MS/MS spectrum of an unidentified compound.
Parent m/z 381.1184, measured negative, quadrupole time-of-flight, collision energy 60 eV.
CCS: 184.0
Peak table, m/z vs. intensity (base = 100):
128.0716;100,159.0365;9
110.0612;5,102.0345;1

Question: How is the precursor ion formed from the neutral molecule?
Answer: [M-H]-
Question: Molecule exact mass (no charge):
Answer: 382.1253
Question: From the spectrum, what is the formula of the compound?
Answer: C17H17F3N4O3
Question: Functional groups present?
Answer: carboxylic acid; urea; benzene ring; pyrazole; trifluoromethyl
Question: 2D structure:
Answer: O=C(Nc1cnn(-c2ccccc2)c1C(F)(F)F)NC1CCC(C(=O)O)C1
Question: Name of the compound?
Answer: rac-(1R,3S)-3-({[1-phenyl-5-(trifluoromethyl)-1H-pyrazol-4-yl]carbamoyl}amino)cyclopentane-1-carboxylic acid
